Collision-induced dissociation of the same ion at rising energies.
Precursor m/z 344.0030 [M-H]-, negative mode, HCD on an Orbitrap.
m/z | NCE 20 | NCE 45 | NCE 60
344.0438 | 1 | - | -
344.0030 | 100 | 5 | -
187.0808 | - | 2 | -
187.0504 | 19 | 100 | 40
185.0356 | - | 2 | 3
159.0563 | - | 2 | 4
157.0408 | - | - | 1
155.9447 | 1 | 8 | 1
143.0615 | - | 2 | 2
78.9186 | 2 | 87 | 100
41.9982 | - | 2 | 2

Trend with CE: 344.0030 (C15H11BrN3O2-) dominant early, 78.9186 (Br-) dominant late.
Major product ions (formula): 187.0504 C10H7N2O2-; 78.9186 Br-. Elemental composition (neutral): C15H12BrN3O2. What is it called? 5-BROMO-N-(2-OXO-1,2,3,4-TETRAHYDROQUINOLIN-6-YL)PYRIDINE-3-CARBOXAMIDE. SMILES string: O=C1CCc2cc(NC(=O)c3cncc(Br)c3)ccc2N1.
